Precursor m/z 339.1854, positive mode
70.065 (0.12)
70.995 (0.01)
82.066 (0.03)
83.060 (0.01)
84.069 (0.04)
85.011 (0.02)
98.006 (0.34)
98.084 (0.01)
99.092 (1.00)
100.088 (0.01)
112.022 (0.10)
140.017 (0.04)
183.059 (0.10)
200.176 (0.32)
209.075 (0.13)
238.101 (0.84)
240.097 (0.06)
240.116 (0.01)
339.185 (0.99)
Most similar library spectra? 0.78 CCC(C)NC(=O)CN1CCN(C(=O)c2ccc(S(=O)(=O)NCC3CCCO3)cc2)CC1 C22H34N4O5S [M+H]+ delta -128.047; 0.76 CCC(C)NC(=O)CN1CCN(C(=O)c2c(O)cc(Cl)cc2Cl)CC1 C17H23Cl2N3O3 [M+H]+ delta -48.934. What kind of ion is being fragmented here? [M+H]+. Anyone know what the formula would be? C16H26N4O2S. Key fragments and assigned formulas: 238.101 C11H16N3OS+, 209.075 C10H13N2OS+, 200.176 C10H22N3O+, 99.092 C5H11N2+, 98.006 C4H4NS+. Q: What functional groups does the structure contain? amide, tertiary amine, piperazine, thiazole. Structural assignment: CCC(C)NC(=O)CN1CCN(C(=O)CCc2cncs2)CC1. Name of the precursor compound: N-(butan-2-yl)-2-{4-[3-(1,3-thiazol-5-yl)propanoyl]piperazin-1-yl}acetamide. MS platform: Bruker timsTOF Pro 2. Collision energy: stepped 20/40/60 eV. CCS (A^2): 179.6.
